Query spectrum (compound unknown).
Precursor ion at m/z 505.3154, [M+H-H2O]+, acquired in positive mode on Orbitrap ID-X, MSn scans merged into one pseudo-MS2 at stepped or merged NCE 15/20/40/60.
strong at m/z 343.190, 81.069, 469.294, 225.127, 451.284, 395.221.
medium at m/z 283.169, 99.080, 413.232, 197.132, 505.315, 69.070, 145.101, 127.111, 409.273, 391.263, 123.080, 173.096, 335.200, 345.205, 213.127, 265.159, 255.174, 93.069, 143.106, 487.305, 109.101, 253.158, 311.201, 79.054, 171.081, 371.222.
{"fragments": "469.294 C29H41O5+; 343.190 C21H27O4+; 81.069 C6H9+", "formula": "C29H46O8", "smiles": "CC(=O)OC1CC2C(=O)C=C3C(CCC4(C)C(C(C)(O)C(O)CCC(C)(C)O)CCC34O)C2(C)CC1O", "name": "3-O-Acetyl-20-hydroxyecdysone", "main_family": "Asteraceae"}
